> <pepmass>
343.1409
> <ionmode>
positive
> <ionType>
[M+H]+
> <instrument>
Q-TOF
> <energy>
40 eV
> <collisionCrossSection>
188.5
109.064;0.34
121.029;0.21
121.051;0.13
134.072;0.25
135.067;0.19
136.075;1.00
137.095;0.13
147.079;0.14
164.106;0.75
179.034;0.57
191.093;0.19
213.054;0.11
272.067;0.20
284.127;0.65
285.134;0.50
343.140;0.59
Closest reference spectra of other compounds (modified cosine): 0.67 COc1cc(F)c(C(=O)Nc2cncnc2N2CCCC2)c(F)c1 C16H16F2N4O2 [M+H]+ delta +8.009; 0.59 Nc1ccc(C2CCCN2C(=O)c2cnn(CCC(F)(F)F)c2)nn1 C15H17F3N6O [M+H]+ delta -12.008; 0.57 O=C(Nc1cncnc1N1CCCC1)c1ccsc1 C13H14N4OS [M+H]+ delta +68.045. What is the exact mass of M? 342.1328. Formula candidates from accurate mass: C17H18N4O4 (+2.4 ppm), C9H19F5N4O4 (+2.9 ppm), C15H20F2N4OS (+3.0 ppm); 64 CHNOPSFCl formulas within 10 ppm. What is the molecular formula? C17H18N4O4. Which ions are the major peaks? 285.134 C15H17N4O2+, 179.034 C9H7O4+, 136.075 C8H10NO+, 134.072 C7H8N3+, 109.064 C7H9O+. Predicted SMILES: O=C(O)COc1ccc(C(=O)Nc2cncnc2N2CCCC2)cc1.
